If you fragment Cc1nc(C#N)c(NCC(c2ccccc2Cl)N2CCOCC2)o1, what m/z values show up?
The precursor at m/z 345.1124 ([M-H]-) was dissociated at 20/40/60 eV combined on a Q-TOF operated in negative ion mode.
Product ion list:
# mass Int.
106.0047 77
121.0277 91
152.0266 22
210.0692 100
345.1124 92
